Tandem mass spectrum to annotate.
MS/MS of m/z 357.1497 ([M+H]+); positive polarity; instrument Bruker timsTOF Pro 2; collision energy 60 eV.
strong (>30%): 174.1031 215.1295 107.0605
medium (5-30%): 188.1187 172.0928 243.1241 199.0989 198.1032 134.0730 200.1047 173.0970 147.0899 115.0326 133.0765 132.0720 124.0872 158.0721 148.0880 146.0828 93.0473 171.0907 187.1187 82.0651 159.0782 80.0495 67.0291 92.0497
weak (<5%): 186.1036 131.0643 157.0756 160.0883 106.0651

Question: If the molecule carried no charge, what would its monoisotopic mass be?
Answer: 356.1419
Question: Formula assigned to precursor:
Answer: C17H21N6OS+
Question: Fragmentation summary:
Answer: 243.1241 C13H15N4O+, 215.1295 C12H15N4+, 107.0605 C6H7N2+
Question: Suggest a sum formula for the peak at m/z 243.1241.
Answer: C13H15N4O+
Question: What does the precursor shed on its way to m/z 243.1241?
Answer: C4H6N2S
Question: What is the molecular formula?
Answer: C17H20N6OS
Question: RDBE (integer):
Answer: 11
Question: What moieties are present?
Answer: amide; pyrazole; thiazole; pyrimidine
Question: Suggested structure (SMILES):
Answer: Cc1cc(C)nc(-n2nc(C)c(CC(=O)Nc3nc(C)cs3)c2C)n1
